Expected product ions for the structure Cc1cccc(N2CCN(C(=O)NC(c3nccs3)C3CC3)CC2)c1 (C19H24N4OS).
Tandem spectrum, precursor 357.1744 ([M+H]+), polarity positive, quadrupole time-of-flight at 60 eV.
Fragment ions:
+++ (above 30% of base peak): 123.0143 / 134.0973 / 136.0223 / 138.0379
++ (5-30%): 98.0064 / 105.0576 / 119.0738 / 132.0821
